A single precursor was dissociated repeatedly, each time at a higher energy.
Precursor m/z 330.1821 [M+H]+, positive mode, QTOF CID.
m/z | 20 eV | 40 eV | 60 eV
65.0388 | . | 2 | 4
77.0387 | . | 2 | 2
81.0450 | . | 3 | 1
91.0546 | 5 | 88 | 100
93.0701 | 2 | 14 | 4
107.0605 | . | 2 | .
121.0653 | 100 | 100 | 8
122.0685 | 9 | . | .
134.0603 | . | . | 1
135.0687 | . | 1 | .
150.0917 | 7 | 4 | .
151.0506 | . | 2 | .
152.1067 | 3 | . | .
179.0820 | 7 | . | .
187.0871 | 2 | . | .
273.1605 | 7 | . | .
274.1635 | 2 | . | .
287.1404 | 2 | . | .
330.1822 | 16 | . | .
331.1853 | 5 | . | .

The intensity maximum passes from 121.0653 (C8H9O+) at low energy to 91.0546 (C7H7+) at high energy.
1. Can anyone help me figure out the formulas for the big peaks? 121.0653 C8H9O+; 93.0701 C7H9+; 91.0546 C7H7+
2. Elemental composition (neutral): C18H23N3O3
3. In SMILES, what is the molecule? COc1ccccc1CN(C)C(=O)C1CCCOC1c1cn[nH]c1
